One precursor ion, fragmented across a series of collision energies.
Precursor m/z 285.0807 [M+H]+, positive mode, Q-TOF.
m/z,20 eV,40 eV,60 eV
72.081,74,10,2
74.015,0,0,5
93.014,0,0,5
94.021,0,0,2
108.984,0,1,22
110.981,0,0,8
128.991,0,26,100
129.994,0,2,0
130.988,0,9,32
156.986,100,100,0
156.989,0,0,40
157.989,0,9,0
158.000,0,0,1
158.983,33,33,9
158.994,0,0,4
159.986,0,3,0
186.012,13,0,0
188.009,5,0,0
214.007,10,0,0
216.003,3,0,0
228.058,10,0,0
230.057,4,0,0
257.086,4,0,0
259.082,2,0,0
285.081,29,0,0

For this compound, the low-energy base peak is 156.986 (C7H3ClFO+) and the high-energy base peak is 128.991 (C6H3ClF+).
Base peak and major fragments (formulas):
228.058 C11H12ClFNO+; 214.007 C9H6ClFNO2+; 186.012 C8H6ClFNO+; 156.986 C7H3ClFO+; 128.991 C6H3ClF+; 108.984 C6H2Cl+; 72.081 C4H10N+
Elemental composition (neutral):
C13H14ClFN2O2
Enter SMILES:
CC1(C)CNC(=O)CN1C(=O)c1ccc(F)c(Cl)c1
